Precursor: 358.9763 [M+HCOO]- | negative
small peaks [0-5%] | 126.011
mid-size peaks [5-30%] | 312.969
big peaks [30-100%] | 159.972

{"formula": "C13H9Cl3N2O", "fragments": "312.969 C13H8Cl3N2O-, 159.972 C6H4Cl2N-", "class": "Benzenoids > Benzene and substituted derivatives > Halobenzenes", "smiles": "O=C(Nc1ccc(Cl)cc1)Nc1ccc(Cl)c(Cl)c1", "name": "Triclocarban", "instrument": "Orbitrap ID-X", "collision_energy": "NCE 20"}
